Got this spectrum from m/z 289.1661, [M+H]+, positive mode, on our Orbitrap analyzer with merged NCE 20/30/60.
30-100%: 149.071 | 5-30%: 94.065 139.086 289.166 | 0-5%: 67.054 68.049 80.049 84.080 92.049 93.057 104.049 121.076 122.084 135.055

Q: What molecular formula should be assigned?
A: C15H20N4O2
Q: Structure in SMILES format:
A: CN(C)c1ccc(C(=O)N2CCN(C3CC3)C(=O)C2)cn1
